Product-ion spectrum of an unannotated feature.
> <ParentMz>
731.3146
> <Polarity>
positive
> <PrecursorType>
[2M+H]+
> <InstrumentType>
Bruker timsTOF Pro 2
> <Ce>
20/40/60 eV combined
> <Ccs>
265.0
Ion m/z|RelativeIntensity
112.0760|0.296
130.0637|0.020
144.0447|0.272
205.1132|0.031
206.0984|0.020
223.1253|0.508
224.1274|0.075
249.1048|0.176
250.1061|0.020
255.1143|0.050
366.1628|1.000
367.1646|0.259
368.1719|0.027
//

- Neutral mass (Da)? 365.1540
- Note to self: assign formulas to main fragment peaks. 205.1132 C12H14FN2+, 144.0447 C9H6NO+, 112.0760 C6H10NO+
- Which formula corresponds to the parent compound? C21H20FN3O2
- Ring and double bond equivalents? 13
- Translate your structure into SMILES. O=C(Nc1ccc(F)cc1)C1CCN(C(=O)c2cc3ccccc3[nH]2)CC1
